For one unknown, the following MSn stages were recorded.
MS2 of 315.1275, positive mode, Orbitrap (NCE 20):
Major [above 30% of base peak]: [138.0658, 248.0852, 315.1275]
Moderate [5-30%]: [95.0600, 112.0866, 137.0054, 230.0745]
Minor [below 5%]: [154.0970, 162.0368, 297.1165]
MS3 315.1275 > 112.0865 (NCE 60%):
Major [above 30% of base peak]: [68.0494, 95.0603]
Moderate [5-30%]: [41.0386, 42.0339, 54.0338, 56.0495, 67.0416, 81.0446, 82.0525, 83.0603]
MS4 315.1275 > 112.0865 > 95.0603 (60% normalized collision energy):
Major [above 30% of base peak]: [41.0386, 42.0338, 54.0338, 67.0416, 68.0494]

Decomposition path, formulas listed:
C16H19N4OS+ -(C11H9NOS)-> C5H10N3+ -(H3N)-> C5H7N2+
{"adduct": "[M+H]+", "formula": "C16H18N4OS", "smiles": "O=C(CC(c1ccsc1)n1cccc1)NCCc1cnc[nH]1"}
